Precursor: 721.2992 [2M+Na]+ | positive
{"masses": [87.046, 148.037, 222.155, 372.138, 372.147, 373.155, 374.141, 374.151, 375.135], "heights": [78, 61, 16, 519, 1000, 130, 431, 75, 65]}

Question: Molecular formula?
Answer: C18H24ClN3O2
Question: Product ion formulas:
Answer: 148.037 C6H7NNaO2+
Question: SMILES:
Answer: O=C(CN1CCCC1=O)NC1CCN(Cc2ccc(Cl)cc2)CC1
Question: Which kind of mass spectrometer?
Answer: Bruker timsTOF Pro 2
Question: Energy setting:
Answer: 60 eV
Question: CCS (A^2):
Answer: 273.2
